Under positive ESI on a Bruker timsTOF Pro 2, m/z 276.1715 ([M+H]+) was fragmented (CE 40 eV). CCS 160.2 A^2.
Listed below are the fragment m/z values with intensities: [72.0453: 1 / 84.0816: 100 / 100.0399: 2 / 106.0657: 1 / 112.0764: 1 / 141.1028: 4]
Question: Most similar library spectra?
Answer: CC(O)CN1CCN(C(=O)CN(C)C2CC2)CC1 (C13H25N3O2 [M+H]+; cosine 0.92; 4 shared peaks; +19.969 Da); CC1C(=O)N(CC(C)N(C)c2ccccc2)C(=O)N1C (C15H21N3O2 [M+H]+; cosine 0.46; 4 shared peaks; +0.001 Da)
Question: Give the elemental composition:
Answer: C15H21N3O2
Question: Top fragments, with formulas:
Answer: 141.1028 C7H13N2O+, 84.0816 C5H10N+
Question: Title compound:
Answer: N-{2-oxo-2-[3-(phenylamino)piperidin-1-yl]ethyl}acetamide
Question: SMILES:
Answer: CC(=O)NCC(=O)N1CCCC(Nc2ccccc2)C1
